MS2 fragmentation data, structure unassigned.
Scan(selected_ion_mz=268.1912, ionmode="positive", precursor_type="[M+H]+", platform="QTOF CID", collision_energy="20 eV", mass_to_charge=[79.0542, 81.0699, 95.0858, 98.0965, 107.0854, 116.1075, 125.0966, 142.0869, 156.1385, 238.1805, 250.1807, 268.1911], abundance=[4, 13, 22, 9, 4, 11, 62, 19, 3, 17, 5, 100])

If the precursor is [M+H]+, then M = 268.1912 - 1.0073 = 267.1839 Da.
A 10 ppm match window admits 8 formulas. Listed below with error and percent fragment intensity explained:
C8H25N7OS -0.8 ppm, 38%
C15H25NO3 +1.8 ppm, 100%
C13H22FN5 -7.5 ppm, 32%
With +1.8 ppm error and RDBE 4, C15H25NO3 fits the fragments better than the alternatives.
Main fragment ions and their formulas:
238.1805 C14H24NO2+, loss of formaldehyde (CH2O)
142.0869 C7H12NO2+, loss of C8H14O
125.0966 C8H13O+, loss of C7H13NO2
116.1075 C6H14NO+, loss of C9H12O2
98.0965 C6H12N+, loss of C9H14O3
95.0858 C7H11+, loss of C8H15NO3
81.0699 C6H9+, loss of C9H17NO3
Fragment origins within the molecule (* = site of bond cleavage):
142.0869 *C(=O)N1CC(O)C(C)(C)C1
125.0966 *C1(C2CC2)CCOCC1
116.1075 *N1CC(O)C(C)(C)C1
98.0965 *C1CN(*)CC1(C)C
The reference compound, CC1(C)CN(C(=O)C2(C3CC3)CCOCC2)CC1O, has the formula C15H25NO3.
